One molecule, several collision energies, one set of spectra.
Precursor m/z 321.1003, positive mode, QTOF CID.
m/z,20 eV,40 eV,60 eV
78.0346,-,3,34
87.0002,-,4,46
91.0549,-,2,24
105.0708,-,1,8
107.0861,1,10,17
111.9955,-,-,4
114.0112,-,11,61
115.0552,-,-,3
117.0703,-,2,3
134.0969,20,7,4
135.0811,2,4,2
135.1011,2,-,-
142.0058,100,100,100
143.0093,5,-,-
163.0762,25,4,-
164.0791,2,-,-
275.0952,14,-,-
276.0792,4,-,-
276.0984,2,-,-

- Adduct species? [M+H]+
- What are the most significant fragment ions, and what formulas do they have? 275.0952 C15H16ClN2O+, 163.0762 C10H11O2+, 142.0058 C6H5ClNO+, 134.0969 C9H12N+, 114.0112 C5H5ClN+, 107.0861 C8H11+, 91.0549 C7H7+, 78.0346 C5H4N+
- What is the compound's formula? C16H17ClN2O3
- Write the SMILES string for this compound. Cc1cc(C)cc(C(NC(=O)c2cc(Cl)cn2C)C(=O)O)c1
- Compound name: 2-[(4-chloro-1-methyl-1H-pyrrol-2-yl)formamido]-2-(3,5-dimethylphenyl)acetic acid
